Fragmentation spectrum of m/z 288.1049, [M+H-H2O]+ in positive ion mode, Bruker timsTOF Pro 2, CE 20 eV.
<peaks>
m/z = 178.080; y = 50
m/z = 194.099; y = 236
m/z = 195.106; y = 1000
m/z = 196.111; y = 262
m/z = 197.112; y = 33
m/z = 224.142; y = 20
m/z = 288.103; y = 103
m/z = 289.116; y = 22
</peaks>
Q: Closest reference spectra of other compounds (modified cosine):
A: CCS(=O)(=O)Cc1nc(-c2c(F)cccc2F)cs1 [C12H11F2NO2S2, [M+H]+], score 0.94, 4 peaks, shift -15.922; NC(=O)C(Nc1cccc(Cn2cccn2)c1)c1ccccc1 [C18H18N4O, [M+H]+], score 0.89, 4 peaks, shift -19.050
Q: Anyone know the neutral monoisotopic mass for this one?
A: 305.1086
Q: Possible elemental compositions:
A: C16H19NO3S (-1.2 ppm), C9H19N7OS2 (-3.5 ppm), C11H17ClFN5O2 (+8.9 ppm), C14H16FN5S (-9.4 ppm), C12H19NO8 (-9.4 ppm); 38 CHNOPSFCl formulas within 10 ppm
Q: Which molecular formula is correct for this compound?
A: C16H19NO3S
Q: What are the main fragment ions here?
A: 195.106 C14H13N+
Q: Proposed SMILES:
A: CCS(=O)(=O)c1ccc(NCc2ccccc2CO)cc1
